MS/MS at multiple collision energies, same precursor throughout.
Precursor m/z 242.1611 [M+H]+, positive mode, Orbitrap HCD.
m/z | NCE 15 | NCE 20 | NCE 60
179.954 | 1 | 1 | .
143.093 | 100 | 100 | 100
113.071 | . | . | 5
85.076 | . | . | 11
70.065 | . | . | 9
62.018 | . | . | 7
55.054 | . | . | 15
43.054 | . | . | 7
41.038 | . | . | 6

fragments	143.093 C5H11N4O+; 55.054 C4H7+
formula	C10H19N5O2
smiles	CC(C)c1nn(C(=O)NC(C)(C)C)c(=O)n1N
name	Amicarbazone
